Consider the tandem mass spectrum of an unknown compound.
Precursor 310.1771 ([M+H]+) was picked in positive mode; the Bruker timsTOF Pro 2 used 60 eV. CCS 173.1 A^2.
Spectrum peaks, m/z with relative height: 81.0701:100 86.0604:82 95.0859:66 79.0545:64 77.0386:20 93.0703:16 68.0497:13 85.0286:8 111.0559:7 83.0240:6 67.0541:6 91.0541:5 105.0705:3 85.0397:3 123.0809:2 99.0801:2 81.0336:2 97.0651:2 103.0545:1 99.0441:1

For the [M+H]+ case the neutral comes to 310.1771 - 1.0073 = 309.1698 Da.
21 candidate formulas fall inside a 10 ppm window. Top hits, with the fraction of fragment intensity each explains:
C16H19N7 -1.2 ppm, 98%
C15H23N3O4 +3.1 ppm, 100%
C13H20FN7O -4.9 ppm, 100%
Equally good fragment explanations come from C15H23N3O4 and C13H20FN7O. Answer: C15H23N3O4, with +3.1 ppm error and RDBE 6.
Reading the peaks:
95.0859 C7H11+, loss of C8H13N3O4
86.0604 C4H8NO+, loss of C11H16N2O3
81.0701 C6H9+, loss of C9H15N3O4
79.0545 C6H7+, loss of C9H17N3O4
77.0386 C6H5+, loss of C9H19N3O4
Substructures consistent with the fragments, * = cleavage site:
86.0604 *C1CC(O)CN1*
ID: Cc1noc(C2CC(O)CN2C(=O)CCC2CCC(C)O2)n1  FORMULA: C15H23N3O4
